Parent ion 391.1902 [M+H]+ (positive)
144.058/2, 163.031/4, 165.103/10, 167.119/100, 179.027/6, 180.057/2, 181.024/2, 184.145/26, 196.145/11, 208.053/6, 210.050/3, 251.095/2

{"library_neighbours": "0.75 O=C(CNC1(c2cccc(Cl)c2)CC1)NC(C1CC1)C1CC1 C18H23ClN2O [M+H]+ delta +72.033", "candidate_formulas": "C15H30ClF3N4S (-0.7 ppm), C20H27ClN4O2 (+1.7 ppm), C22H27FO5 (-3.4 ppm), C23H23FN4O (-6.8 ppm), C17H27FN2O7 (+6.9 ppm); 101 CHNOPSFCl formulas within 10 ppm", "formula": "C20H27ClN4O2", "smiles": "O=C(NCCN1CC2CCCCN2C1=O)C1CNCC1c1ccc(Cl)cc1", "name": "rac-(3R,4S)-4-(4-chlorophenyl)-N-(2-{3-oxo-octahydroimidazo[1,5-a]pyridin-2-yl}ethyl)pyrrolidine-3-carboxamide", "instrument": "Bruker timsTOF Pro 2", "collision_energy": "40 eV", "ccs": "194.9"}
